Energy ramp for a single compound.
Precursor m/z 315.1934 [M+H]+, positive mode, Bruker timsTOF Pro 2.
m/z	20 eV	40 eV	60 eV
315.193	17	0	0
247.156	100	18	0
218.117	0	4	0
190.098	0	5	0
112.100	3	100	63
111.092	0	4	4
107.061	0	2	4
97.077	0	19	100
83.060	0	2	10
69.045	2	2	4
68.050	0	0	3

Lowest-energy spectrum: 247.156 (C13H19N4O+) on top. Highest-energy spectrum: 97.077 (C5H9N2+) on top.
Fragments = 247.156 C13H19N4O+; 112.100 C6H12N2+; 97.077 C5H9N2+; 83.060 C4H7N2+
Formula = C16H22N6O
Smiles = CCN1CCN(C(=O)c2cc(C)nc(C)n2)CC1c1ncc[nH]1
